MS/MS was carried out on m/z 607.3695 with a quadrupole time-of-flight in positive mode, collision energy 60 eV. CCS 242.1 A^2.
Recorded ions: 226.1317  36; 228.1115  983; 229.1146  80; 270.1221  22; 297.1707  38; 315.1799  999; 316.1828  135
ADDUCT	[2M+Na]+
FORMULA	C15H24N4O2
FRAGMENTS	315.1799 C15H24N4NaO2+, 228.1115 C11H15N3NaO+, 226.1317 C12H17N3Na+
SMILES	c1(CN2CCCC(O)(CC(=O)N(C)C)C2)cc(C)ncn1
